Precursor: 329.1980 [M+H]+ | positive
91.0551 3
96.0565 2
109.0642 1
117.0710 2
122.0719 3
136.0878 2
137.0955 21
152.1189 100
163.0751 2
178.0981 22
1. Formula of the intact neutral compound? C18H24N4O2
2. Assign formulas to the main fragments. 178.0981 C9H12N3O+; 152.1189 C8H14N3+; 137.0955 C9H13O+
3. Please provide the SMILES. CC(C)(C)c1ccc(NC(=O)NC(CO)Cc2ccccc2)nn1
4. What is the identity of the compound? 3-(6-tert-butylpyridazin-3-yl)-1-[(2S)-1-hydroxy-3-phenylpropan-2-yl]urea
5. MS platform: Bruker timsTOF Pro 2
6. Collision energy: 40 eV
7. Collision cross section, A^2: 186.0
